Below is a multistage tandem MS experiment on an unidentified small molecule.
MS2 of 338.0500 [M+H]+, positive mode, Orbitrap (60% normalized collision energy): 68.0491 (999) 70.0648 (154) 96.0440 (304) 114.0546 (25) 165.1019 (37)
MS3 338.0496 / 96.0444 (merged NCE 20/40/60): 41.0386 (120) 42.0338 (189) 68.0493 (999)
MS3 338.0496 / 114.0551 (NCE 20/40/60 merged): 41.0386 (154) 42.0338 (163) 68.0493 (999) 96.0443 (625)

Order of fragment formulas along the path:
C14H17BrN3O2+, minus C9H11BrN2O gives C5H6NO+
formula: C14H16BrN3O2
smiles: Cc1nc(CN2CCC(Oc3ccncc3Br)C2)co1
